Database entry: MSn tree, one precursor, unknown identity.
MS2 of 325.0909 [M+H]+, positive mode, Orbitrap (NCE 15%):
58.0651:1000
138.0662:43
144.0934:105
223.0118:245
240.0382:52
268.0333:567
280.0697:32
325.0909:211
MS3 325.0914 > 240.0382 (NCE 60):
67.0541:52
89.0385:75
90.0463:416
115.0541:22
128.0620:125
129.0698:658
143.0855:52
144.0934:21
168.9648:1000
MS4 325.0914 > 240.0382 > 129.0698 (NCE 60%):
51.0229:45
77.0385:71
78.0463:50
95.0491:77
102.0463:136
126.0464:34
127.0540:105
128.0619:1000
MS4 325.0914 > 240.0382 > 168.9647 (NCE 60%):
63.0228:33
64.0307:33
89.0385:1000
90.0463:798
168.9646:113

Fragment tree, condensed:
C15H22BrN2O+ -(C4H7NO)-> C11H15BrN+ -(CH6BrN)-> C10H9+
C15H22BrN2O+ -(C4H7NO)-> C11H15BrN+ -(C4H9N)-> C7H6Br+
{"formula": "C15H21BrN2O", "smiles": "CC(C)(N)C(=O)NCC1(Cc2cccc(Br)c2)CC1"}
